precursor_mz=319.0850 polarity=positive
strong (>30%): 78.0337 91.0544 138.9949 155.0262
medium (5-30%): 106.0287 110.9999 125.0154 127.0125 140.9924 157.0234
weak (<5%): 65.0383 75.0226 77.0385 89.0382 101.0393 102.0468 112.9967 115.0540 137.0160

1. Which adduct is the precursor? [M+H]+
2. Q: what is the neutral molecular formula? C16H15ClN2O3
3. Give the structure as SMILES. COC(=O)CC(NC(=O)c1ccccn1)c1ccc(Cl)cc1
4. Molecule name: methyl 3-(4-chlorophenyl)-3-[(pyridin-2-yl)formamido]propanoate
5. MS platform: Bruker timsTOF Pro 2
6. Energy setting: 60 eV
7. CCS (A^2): 176.0
